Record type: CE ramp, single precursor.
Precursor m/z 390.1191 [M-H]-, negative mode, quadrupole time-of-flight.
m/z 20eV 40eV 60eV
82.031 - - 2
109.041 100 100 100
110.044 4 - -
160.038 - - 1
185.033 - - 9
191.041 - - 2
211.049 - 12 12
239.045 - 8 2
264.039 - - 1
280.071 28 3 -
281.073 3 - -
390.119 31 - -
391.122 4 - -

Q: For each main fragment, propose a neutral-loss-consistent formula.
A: 280.071 C13H9F3N3O-; 211.049 C10H6F3N2-
Q: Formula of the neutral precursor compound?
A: C18H16F3N5O2
Q: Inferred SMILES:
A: Cc1nn(-c2ccc(C(F)(F)F)cn2)c(C)c1CC(=O)Nc1ncccc1O
